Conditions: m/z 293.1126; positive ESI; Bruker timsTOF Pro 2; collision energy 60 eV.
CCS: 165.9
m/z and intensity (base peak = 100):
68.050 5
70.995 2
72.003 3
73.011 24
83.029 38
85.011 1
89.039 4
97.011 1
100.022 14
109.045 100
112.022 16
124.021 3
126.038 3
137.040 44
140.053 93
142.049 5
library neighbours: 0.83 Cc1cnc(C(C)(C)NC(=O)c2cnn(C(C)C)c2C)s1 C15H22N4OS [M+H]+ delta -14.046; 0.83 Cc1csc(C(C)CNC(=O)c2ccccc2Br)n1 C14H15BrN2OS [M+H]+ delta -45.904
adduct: [M+H]+
neutral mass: 292.1046
formula: C15H17FN2OS
diagnostic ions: 109.045 = fluorobenzyl
groups: amide, benzene ring, thiazole, aryl fluoride
smiles: Cc1ccc(F)c(C(=O)NCC(C)c2nc(C)cs2)c1
